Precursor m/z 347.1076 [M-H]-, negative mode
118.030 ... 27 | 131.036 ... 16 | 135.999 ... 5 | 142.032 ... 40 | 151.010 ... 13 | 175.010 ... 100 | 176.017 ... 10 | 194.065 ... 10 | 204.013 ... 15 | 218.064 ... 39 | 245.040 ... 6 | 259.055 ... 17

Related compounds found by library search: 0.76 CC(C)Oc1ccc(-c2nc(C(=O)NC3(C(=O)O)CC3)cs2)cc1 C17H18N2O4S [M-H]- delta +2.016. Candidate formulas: C11H19F3N2O7 (+1.3 ppm), C17H20N2O4S (+1.4 ppm), C16H22ClFO5 (+2.6 ppm), C12H20F4N2O3S (+5.2 ppm), C16H23Cl2FN2O (-6.5 ppm); 92 CHNOPSFCl formulas within 10 ppm. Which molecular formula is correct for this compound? C17H20N2O4S. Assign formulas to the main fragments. 259.055 C13H11N2O2S-; 218.064 C12H12NOS-; 175.010 C9H5NOS-. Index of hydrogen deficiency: 9. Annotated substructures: carboxylic acid; amide; benzene ring; thiazole. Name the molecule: 2-methyl-2-({2-[4-(propan-2-yloxy)phenyl]-1,3-thiazol-4-yl}formamido)propanoic acid. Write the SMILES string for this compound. CC(C)Oc1ccc(-c2nc(C(=O)NC(C)(C)C(=O)O)cs2)cc1. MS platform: Bruker timsTOF Pro 2. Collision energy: 40 eV. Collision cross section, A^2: 205.4.
